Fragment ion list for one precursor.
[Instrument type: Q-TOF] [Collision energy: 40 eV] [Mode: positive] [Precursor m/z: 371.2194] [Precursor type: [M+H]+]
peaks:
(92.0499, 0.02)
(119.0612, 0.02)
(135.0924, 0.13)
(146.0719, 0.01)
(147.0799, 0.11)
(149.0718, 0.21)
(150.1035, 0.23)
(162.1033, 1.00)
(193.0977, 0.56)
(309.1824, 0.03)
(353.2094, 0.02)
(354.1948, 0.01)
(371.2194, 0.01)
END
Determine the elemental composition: C19H26N6O2. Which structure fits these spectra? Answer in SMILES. C1(C)Cc2c(C(=O)N3CCc4nc(N(C)C)ncc4C3)nn(C)c2C(C)O1.
